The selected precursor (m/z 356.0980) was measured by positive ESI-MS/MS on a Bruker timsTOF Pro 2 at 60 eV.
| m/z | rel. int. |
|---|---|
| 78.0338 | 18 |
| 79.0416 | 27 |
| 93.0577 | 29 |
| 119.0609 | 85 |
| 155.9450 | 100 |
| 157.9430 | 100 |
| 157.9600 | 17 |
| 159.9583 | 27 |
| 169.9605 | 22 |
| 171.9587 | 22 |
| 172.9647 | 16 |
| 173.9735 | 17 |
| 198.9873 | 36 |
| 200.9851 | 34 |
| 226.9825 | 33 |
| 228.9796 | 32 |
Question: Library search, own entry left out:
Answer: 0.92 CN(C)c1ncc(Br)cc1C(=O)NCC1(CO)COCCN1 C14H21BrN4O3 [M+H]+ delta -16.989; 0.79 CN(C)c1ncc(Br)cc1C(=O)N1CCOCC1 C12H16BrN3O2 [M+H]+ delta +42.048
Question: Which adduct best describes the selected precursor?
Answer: [M+H]+
Question: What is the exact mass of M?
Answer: 355.0895
Question: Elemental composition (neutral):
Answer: C15H22BrN3O2
Question: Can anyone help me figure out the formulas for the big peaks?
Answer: 198.9873 C7H8BrN2+; 155.9450 C5H3BrN+; 119.0609 C7H7N2+
Question: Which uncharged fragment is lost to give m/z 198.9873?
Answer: C8H15NO2
Question: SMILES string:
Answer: COC1CCCN(C(=O)c2cc(Br)cnc2N(C)C)CC1
